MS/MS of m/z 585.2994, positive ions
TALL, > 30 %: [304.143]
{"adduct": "[2M+Na]+", "formula": "C14H20FN3O2", "fragments": "304.143 C14H20FN3NaO2+", "instrument": "Bruker timsTOF Pro 2", "collision_energy": "20 eV", "ccs": "233.2"}
